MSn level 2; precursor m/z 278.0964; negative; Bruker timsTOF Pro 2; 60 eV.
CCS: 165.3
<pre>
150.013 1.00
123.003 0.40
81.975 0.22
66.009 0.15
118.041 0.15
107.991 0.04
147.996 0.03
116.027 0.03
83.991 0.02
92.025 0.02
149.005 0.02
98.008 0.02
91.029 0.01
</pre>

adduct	[M-H]-
formula	C13H17N3O2S
rdbe	7
groups	carboxylic acid; thiophene; pyrimidine
smiles	CCC(CC)(CNc1ncnc2ccsc12)C(=O)O
name	2-ethyl-2-[({thieno[3,2-d]pyrimidin-4-yl}amino)methyl]butanoic acid
